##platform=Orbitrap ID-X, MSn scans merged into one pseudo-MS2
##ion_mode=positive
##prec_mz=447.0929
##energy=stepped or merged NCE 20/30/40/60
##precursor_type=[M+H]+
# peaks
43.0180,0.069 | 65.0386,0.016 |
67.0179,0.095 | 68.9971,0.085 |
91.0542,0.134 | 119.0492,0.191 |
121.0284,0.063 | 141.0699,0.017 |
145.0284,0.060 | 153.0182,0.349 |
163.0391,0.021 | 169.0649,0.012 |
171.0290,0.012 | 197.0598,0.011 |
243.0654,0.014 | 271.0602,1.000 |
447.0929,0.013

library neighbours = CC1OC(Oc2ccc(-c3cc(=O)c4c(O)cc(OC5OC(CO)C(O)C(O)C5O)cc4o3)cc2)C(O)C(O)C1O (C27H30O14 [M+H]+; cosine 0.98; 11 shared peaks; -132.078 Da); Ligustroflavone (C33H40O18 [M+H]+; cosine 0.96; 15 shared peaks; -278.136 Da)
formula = C21H18O11
fragments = 271.0602 C15H11O5+; 153.0182 C7H5O4+; 145.0284 C9H5O2+; 119.0492 C8H7O+; 68.9971 C3HO2+; 67.0179 C4H3O+; 43.0180 C2H3O+
diagnostic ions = 153.0182 = flavonoid A-ring RDA ion (1,3A+)
rdbe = 13
class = Flavonoids / Flavonoid glycosides
name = apigenin-7-O-glucuronide
smiles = O=C(O)C1OC(Oc2cc(O)c3c(=O)cc(-c4ccc(O)cc4)oc3c2)C(O)C(O)C1O
reported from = Tanacetum parthenium, Scutellaria baicalensis, Scutellaria albida, among others
